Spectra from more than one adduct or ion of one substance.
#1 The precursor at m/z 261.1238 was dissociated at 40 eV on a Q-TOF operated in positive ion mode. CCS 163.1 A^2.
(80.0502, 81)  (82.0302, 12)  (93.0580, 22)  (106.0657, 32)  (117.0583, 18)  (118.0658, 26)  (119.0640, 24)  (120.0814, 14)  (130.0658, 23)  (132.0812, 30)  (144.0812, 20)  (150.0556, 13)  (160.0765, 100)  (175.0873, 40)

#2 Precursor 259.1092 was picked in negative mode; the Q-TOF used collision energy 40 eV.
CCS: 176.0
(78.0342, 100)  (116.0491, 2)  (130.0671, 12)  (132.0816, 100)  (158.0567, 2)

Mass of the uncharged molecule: 260.1165 from 261.1238 as [M+H]+, 260.1165 from 259.1092 as [M-H]-.
So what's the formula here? C14H16N2O3
Major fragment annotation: from the [M+H]+ precursor, 175.0873 C10H11N2O+, 160.0765 C10H10NO+, 132.0812 C9H10N+, 106.0657 C7H8N+, 80.0502 C5H6N+
Connectivity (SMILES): O=C(O)C1CCC(=O)N(C2CC2)C1c1ccncc1
